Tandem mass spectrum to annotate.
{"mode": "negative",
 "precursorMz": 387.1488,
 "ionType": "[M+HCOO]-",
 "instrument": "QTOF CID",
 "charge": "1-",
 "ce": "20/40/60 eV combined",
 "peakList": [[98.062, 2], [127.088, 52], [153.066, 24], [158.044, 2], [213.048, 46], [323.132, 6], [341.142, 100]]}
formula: C15H20F2N4O3
groups: lactam; urea; pyridine
name: 1-{[2-(2,2-difluoroethoxy)pyridin-4-yl]methyl}-3-(4-methyl-2-oxopiperidin-3-yl)urea
smiles: CC1CCNC(=O)C1NC(=O)NCc1ccnc(OCC(F)F)c1
